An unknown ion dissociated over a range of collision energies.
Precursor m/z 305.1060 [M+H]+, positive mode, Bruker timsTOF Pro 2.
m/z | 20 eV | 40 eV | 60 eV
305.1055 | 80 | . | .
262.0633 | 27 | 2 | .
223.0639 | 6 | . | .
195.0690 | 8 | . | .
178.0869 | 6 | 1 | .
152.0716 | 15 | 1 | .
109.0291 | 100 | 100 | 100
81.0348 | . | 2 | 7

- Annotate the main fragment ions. 262.0633 C14H13ClNO2+, 152.0716 C8H10NO2+, 109.0291 C6H5O2+
- Formula: C16H17ClN2O2
- Name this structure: 1-(3-chlorophenyl)-4-(3-methylfuran-2-carbonyl)piperazine
- Please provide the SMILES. c1(N2CCN(C(=O)c3occc3C)CC2)cccc(Cl)c1
